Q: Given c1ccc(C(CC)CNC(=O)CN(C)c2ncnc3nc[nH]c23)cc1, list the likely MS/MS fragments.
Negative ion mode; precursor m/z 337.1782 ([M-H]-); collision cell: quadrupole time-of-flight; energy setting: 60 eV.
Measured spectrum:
117.0212 82
118.0291 100
132.0448 29
133.0397 51
144.0316 16
146.0476 83
148.0629 71
160.0627 36
Ion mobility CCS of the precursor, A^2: 176.7
